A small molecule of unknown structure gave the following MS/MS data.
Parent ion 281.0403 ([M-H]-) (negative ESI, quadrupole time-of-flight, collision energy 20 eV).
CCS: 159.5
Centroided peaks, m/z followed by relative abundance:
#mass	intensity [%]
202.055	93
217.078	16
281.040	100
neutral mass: 282.0474
precursor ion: C12H10FN2O3S-
formula: C12H11FN2O3S
rdbe: 8
groups: methoxy; sulfonamide; benzene ring; pyridine; aryl fluoride
name: 4-fluoro-3-methoxy-N-(pyridin-2-yl)benzene-1-sulfonamide
smiles: COc1cc(S(=O)(=O)Nc2ccccn2)ccc1F
